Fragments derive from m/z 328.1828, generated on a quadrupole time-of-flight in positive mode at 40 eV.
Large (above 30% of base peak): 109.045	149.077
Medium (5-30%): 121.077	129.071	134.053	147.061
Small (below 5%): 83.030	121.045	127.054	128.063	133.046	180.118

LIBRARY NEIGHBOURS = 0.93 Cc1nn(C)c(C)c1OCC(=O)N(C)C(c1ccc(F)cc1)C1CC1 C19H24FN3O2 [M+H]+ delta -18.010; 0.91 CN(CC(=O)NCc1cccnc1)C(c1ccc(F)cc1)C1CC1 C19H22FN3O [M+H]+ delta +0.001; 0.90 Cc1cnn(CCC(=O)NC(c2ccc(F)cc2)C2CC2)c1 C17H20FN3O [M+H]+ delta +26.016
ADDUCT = [M+H]+
NEUTRAL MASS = 327.1747
FORMULA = C19H22FN3O
FRAGMENTS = 149.077 C10H10F+; 134.053 C9H7F+; 109.045 C7H6F+
RDBE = 10
GROUPS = amide, benzene ring, pyrazole, aryl fluoride
SMILES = Fc1ccc(C(C2CC2)N(C)C(=O)C2CCCc3[nH]ncc32)cc1
